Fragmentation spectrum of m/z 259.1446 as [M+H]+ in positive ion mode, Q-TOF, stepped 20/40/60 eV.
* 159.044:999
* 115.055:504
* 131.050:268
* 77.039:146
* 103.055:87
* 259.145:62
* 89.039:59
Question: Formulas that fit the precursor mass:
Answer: C7H20ClFN6O (+0.8 ppm), C10H21F3N2S (-1.7 ppm), C15H18N2O2 (+1.9 ppm), C9H20F2N2O4 (-6.9 ppm); 13 CHNOPSFCl formulas within 10 ppm
Question: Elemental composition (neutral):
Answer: C15H18N2O2
Question: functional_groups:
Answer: amide, tertiary amine, benzene ring, piperazine
Question: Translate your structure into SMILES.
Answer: CN1CCN(C(=O)C2=Cc3ccccc3OC2)CC1
Question: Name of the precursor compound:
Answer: 1-(2H-chromene-3-carbonyl)-4-methylpiperazine
